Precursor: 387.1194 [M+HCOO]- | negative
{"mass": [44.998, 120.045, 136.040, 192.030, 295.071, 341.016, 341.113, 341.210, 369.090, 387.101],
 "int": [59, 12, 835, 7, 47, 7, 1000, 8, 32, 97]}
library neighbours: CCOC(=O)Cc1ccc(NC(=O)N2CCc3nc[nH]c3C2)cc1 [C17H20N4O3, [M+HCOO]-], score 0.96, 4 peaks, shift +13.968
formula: C18H18N2O5
class: Amino acids, peptides, and analogues
smiles: c1cc([N+](=O)[O-])ccc1CC(NC(=O)c1ccccc1)C(=O)OCC
instrument: Orbitrap ID-X
collision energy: NCE 15%
